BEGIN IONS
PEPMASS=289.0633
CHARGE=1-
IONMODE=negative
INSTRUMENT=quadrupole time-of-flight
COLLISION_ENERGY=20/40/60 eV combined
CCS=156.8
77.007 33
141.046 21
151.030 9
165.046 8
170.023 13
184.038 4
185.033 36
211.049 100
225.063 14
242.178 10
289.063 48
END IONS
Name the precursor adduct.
[M-H]-
Deduce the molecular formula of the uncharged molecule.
C12H13F3N2OS
2D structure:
FC(F)(F)c1ccc(C#N)cc1NC(C)CS(C)=O
